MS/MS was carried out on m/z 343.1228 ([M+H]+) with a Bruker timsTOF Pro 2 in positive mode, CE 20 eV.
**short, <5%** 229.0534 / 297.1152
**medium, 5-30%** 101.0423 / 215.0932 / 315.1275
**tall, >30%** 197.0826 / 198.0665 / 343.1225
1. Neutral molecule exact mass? 342.1150
2. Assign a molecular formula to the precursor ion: C17H19N4O2S+
3. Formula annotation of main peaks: 315.1275 C16H19N4OS+; 197.0826 C11H9N4+; 101.0423 C5H9S+
4. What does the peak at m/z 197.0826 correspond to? C11H9N4+
5. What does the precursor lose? CO (carbon monoxide) to 315.1275
6. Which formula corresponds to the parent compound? C17H18N4O2S
7. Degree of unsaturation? 11
8. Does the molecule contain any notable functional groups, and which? carboxylic acid; thioether; benzene ring
9. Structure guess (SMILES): n12nc(SC(CCCC)C(=O)O)ccc1nnc2-c1ccccc1
